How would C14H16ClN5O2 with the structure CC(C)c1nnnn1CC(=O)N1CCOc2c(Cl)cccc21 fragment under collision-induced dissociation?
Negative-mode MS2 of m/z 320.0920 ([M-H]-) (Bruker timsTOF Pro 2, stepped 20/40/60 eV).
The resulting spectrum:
DOMINANT (>30%): m/z 168.022
INTERMEDIATE (5-30%): m/z 131.038	142.006	151.062
MINOR (<5%): m/z 223.028	320.093
Collision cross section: 173.3
